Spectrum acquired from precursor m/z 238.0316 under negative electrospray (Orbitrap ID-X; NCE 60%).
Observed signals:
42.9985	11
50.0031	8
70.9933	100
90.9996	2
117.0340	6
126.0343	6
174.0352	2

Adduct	[M-H]-
Formula	C11H7F2NO3
Smiles	O=C(O)c1oc(-c2ccccc2)nc1C(F)F
